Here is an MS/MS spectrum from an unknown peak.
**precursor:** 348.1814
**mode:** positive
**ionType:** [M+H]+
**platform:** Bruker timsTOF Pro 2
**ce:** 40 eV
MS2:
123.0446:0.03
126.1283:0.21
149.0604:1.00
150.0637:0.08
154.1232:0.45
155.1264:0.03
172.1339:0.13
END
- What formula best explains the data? C19H25NO5
- Top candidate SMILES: O1CCOc2ccc(CC(=O)N3CCCC(C(C)(C)C(=O)O)C3)cc21
